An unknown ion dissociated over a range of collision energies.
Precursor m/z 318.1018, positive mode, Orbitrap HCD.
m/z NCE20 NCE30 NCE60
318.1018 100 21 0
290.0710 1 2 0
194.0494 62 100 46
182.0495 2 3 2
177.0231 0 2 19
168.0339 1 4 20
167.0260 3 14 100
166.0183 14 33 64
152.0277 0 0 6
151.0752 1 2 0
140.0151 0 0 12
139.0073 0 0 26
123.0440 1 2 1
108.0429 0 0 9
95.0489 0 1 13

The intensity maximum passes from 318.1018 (C14H16N5O2S+) at low energy to 167.0260 (C5H5N5S+) at high energy.
1. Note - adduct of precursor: [M+H]+
2. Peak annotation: 194.0494 C7H8N5S+, 177.0231 C7H5N4S+, 168.0339 C5H6N5S+, 167.0260 C5H5N5S+, 166.0183 C5H4N5S+, 95.0489 C6H7O+
3. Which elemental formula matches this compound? C14H15N5O2S
4. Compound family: Organoheterocyclic compounds / Imidazopyrimidines
5. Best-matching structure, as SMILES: COc1ccccc1OCCSc1nc2ncnc(N)c2[nH]1
